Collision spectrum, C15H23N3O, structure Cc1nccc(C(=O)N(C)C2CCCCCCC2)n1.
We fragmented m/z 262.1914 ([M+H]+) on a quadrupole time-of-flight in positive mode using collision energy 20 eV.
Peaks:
(95.0609,33) = C5H7N2+
(134.0714,12) = C7H8N3+
(140.1437,32) = C9H18N+
(152.0821,37) = C7H10N3O+
(262.1918,100) = C15H24N3O+
CCS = 167.4
